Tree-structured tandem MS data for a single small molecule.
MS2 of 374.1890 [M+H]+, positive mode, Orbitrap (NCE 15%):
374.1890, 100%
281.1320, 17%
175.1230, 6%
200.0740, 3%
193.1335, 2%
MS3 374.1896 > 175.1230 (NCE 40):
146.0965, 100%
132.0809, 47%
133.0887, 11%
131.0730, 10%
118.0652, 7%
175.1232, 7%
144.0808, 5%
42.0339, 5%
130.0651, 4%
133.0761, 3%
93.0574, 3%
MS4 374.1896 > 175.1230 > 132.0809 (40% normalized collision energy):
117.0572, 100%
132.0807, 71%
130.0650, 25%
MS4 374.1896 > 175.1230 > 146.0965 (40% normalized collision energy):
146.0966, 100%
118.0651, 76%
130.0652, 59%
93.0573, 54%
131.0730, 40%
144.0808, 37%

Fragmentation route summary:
C20H28N3O2S+ -(C9H13NO2S)-> C11H15N2+ -(C2H5N)-> C9H10N+
C20H28N3O2S+ -(C9H13NO2S)-> C11H15N2+ -(CH3N)-> C10H12N+
{"formula": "C20H27N3O2S", "smiles": "Cc1sc(CC(=O)N2CCC(O)(Cc3ccncc3)CC2)nc1C(C)C"}
